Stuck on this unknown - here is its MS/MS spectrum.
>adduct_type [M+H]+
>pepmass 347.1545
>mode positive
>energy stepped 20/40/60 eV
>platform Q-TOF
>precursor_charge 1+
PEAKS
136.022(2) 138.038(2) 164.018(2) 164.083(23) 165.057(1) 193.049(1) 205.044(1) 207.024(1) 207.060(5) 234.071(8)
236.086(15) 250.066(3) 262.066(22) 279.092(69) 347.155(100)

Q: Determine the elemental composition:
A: C17H22N4O2S
Q: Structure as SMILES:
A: c1(C)c(C)nn(C)c(=O)c1-c1nc(C)c(C(=O)NC(C)C2CC2)s1
